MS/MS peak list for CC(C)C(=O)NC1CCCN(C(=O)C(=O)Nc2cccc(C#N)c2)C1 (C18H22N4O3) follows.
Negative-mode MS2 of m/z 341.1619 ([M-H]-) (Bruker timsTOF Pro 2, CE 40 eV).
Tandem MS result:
86.062 335
117.046 78
143.026 216
167.119 304
169.135 999
Collision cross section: 184.8
